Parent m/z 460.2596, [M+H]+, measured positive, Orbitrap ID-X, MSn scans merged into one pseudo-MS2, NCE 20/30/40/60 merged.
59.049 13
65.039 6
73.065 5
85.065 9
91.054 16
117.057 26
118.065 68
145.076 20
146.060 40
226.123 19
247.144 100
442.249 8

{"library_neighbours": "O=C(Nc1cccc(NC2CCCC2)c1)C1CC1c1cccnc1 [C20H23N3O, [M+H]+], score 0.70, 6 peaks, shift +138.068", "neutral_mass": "459.2522", "formula": "C28H33N3O3", "smiles": "COCc1ccc(-c2ccc(N(CC(N)C(C)OC)C(=O)C3CC3c3ccccn3)cc2)cc1"}
